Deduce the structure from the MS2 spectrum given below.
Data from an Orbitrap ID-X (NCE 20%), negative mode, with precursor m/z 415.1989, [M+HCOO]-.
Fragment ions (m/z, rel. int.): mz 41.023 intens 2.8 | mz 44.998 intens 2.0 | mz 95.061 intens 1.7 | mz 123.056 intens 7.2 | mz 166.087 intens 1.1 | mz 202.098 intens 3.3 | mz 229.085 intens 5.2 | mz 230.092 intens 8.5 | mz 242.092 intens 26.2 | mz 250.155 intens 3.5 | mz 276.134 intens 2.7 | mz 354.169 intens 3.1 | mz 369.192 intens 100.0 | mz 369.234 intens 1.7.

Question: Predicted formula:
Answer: C20H26N4O3
Question: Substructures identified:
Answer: amide, benzene ring, pyrazole
Question: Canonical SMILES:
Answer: c1(=O)c(NC(=O)CNC(=O)C2CCCCC2)c(C)n(C)n1-c1ccccc1
